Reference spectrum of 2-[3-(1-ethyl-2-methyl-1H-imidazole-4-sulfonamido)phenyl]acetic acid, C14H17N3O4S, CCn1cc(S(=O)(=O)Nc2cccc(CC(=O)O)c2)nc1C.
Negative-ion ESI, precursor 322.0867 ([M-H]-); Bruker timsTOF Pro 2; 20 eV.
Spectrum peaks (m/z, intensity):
278.0971 100
250.0660 14
214.1357 9
130.0659 4
186.1041 3
249.0550 2
Ion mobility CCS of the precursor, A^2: 166.0
